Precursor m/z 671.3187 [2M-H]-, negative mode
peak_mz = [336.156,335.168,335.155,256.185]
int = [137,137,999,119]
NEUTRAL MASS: 336.1620
FORMULA: C16H24N4O2S
PRECURSOR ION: C32H47N8O4S2-
INSTRUMENT: Bruker timsTOF Pro 2
COLLISION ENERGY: stepped 20/40/60 eV
CCS: 256.8
